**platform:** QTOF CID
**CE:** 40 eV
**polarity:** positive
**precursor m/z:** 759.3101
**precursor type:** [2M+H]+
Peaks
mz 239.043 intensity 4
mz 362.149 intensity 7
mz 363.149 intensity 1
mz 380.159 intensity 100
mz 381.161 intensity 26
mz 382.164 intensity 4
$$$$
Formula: C19H20F3N3O2
Precursor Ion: C38H41F6N6O4+
Fragments: 239.043 C11H6F3N2O+
Name: 2-{4-[3-(trifluoromethyl)-1H-pyrazol-1-yl]benzoyl}-octahydro-1H-isoindol-5-ol
Smiles: O=C(c1ccc(-n2ccc(C(F)(F)F)n2)cc1)N1CC2CCC(O)CC2C1
